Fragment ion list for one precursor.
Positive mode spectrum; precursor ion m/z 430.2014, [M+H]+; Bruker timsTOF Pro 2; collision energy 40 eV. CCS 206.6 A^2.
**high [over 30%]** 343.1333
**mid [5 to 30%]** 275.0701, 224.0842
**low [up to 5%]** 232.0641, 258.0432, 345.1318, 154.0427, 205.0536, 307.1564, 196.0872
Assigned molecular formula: C22H28ClN5O2. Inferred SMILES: O1CCN(C(CNc2ccc(C(=O)NC3CCCC3)nn2)c2ccccc2Cl)CC1. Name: 6-{[2-(2-chlorophenyl)-2-(morpholin-4-yl)ethyl]amino}-N-cyclopentylpyridazine-3-carboxamide.
